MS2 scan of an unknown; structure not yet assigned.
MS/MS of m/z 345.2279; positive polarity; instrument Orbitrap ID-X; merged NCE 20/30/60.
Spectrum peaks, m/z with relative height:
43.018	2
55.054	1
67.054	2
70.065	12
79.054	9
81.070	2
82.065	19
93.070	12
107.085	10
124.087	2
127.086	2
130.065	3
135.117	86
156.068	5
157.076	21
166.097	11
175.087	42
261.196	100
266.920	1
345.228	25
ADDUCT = [M+H]+
FORMULA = C19H28N4O2
SMILES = Cc1nc(C2CCCN2CC(=O)NC2C3CC4CC(C3)CC2C4)no1
